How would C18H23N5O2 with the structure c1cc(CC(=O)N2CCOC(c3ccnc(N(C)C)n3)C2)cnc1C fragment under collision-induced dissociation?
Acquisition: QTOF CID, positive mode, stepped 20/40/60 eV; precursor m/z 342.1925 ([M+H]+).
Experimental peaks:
72.044[34] [C3H6NO+], 77.038[113] [C6H5+], 79.054[80], 97.077[26], 106.066[570] [C7H8N+], 122.071[29] [C6H8N3+], 124.087[61] [C6H10N3+], 133.077[39] [C8H9N2+], 134.061[799] [C8H8NO+], 136.088[58] [C7H10N3+], 138.103[316] [C7H12N3+], 150.103[26] [C8H12N3+], 154.098[38] [C7H12N3O+], 166.098[144] [C8H12N3O+], 177.103[196] [C10H13N2O+], 209.140[728] [C10H17N4O+], 342.193[1000] [C18H24N5O2+]
CCS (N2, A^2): 170.7
